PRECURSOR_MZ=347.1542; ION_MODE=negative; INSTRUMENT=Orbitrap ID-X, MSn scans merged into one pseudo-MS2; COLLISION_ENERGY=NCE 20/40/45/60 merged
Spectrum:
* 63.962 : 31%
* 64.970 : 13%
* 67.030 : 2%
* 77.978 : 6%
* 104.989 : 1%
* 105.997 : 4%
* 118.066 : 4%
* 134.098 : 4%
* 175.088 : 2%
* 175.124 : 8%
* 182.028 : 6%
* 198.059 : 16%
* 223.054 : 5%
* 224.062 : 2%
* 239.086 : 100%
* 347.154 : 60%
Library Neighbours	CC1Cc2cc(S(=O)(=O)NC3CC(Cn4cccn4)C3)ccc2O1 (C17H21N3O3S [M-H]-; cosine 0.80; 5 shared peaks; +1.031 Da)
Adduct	[M-H]-
Formula	C17H24N4O2S
Precursor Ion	C17H23N4O2S-
Fragments	239.086 C11H15N2O2S-; 223.054 C10H11N2O2S-; 198.059 C9H12NO2S-; 182.028 C8H8NO2S-; 118.066 C8H8N-; 77.978 CH2O2S-; 64.970 HO2S-; 63.962 O2S-
Smiles	CN(C)c1cc(S(=O)(=O)NC2CC(Cn3cccn3)C2)ccc1C
